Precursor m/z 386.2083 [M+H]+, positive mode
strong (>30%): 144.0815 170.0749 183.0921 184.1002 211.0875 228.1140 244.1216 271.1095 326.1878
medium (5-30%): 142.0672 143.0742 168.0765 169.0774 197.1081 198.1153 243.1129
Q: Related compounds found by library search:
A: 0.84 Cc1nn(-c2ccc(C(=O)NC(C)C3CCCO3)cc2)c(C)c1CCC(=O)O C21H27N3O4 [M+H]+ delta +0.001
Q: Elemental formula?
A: C21H27N3O4
Q: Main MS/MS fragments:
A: 326.1878 C19H24N3O2+, 271.1095 C15H15N2O3+, 228.1140 C13H14N3O+, 184.1002 C12H12N2+, 144.0815 C10H10N+
Q: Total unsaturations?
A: 10
Q: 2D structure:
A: Cc1nn(-c2ccc(C(=O)NC(C)C3CCOC3)cc2)c(C)c1CCC(=O)O
Q: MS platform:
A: Bruker timsTOF Pro 2
Q: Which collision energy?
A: 60 eV
Q: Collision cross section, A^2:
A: 206.4
